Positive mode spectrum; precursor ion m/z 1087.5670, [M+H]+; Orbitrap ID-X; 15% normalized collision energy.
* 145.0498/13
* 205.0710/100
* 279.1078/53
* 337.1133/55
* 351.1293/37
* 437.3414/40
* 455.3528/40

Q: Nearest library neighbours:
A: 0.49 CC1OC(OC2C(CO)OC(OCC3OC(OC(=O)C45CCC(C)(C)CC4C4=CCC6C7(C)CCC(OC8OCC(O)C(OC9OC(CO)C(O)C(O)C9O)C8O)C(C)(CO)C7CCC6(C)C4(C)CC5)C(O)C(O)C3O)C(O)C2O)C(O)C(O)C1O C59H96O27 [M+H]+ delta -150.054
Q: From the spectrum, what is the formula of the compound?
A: C54H86O22
Q: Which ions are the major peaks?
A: 455.3528 C30H47O3+; 437.3414 C30H45O2+; 351.1293 C14H23O10+; 337.1133 C13H21O10+; 279.1078 C11H19O8+; 205.0710 C8H13O6+; 145.0498 C6H9O4+
Q: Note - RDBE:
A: 12
Q: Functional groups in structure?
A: carboxylic acid, ester, alcohol, glycoside
Q: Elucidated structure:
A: CC(=O)OC1C(O)COC(OC2C(C)OC(OC3C(OC4C(OC5CCC6(C)C(CCC7(C)C6CC=C6C8CC(C)(C)CCC8(C(=O)O)CCC67C)C5(C)CO)OC(CO)C(O)C4O)OCC(O)C3O)C(O)C2O)C1O
